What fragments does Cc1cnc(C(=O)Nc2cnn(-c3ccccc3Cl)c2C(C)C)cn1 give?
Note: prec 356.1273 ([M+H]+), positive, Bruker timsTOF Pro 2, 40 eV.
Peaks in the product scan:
        Mass     Height %
      93.045           91
     121.040           20
     138.011          100
     180.058           41
     219.069           17
     244.064           38
     262.075           25
     296.071           41
